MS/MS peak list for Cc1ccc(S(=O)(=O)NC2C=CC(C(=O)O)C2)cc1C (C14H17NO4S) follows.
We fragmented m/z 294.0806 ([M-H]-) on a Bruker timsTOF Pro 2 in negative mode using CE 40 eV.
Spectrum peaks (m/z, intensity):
78.9739:28 79.9815:54 120.0816:367 184.0438:999
CCS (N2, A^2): 165.8
